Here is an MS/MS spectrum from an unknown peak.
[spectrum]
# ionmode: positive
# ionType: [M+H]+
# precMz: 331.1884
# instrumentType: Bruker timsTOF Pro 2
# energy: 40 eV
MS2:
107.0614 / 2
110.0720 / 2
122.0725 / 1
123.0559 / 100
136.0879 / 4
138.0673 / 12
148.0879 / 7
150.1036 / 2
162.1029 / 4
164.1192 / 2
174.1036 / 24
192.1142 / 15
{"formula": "C16H22N6O2", "smiles": "Cc1cn(C)nc1C(=O)NCC1CCC(c2nc(C3CC3)n[nH]2)O1"}
